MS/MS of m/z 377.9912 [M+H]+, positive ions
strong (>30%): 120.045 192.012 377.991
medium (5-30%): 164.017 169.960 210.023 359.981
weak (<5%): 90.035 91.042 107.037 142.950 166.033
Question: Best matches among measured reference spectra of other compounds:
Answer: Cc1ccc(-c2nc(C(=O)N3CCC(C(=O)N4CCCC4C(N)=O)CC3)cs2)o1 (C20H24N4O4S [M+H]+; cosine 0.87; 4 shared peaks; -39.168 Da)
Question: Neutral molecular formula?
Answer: C15H12BrN3O2S
Question: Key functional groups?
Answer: amide, pyridine, furan, thiazole, aryl bromide
Question: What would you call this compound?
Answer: N-(5-bromo-3-methylpyridin-2-yl)-2-(5-methylfuran-2-yl)-1,3-thiazole-4-carboxamide
Question: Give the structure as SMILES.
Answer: Cc1ccc(-c2nc(C(=O)Nc3ncc(Br)cc3C)cs2)o1
Question: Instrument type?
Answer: Bruker timsTOF Pro 2
Question: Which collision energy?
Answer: stepped 20/40/60 eV
Question: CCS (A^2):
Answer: 178.3
